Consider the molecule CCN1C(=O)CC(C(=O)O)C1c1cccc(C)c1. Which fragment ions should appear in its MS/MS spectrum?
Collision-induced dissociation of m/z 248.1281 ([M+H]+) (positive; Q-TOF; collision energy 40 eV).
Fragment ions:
strong (>30%): 91.0549 129.0701 131.0859 157.0650
medium (5-30%): 115.0545 116.0625 128.0622 148.1124
Ion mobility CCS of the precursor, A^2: 158.2
